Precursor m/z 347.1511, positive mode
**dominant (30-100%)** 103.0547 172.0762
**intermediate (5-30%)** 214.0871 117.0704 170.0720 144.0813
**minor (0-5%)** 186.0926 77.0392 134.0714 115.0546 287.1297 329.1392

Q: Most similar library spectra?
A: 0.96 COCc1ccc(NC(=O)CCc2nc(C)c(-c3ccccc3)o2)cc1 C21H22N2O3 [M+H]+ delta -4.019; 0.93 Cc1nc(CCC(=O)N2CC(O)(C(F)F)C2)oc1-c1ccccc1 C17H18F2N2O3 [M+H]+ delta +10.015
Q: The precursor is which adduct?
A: [M+H]+
Q: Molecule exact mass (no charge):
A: 346.1430
Q: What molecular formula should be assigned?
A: C20H18N4O2
Q: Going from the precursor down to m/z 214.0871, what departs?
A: C7H7N3
Q: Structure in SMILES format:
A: Cc1nc(CCC(=O)Nc2ccc3c[nH]nc3c2)oc1-c1ccccc1
Q: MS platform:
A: Bruker timsTOF Pro 2
Q: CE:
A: 40 eV
Q: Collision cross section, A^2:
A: 192.2
